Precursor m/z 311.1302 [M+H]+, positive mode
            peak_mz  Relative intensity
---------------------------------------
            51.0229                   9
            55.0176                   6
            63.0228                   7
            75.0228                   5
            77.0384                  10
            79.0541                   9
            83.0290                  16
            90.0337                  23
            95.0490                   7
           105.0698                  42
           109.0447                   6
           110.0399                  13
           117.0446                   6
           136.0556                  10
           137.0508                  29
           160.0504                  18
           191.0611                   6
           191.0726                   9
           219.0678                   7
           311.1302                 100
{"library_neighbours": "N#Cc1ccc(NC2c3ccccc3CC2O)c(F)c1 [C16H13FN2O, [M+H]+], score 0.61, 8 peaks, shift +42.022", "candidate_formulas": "C17H15FN4O (-0.2 ppm), C11H23ClN4O2S (-0.3 ppm), C9H17ClF2N8 (-1.1 ppm), C14H21F3O2S (+4.8 ppm); 20 CHNOPSFCl formulas within 5 ppm", "formula": "C17H15FN4O", "precursor_ion": "C17H16FN4O+", "rdbe": "12", "groups": "aniline nitrogen, benzene ring, aryl fluoride", "smiles": "c1(F)ccccc1Nc1nc(=O)c(Cc2ccc(C)cc2)n[nH]1", "instrument": "Orbitrap ID-X, MSn scans merged into one pseudo-MS2", "collision_energy": "merged NCE 20/40/45/60"}
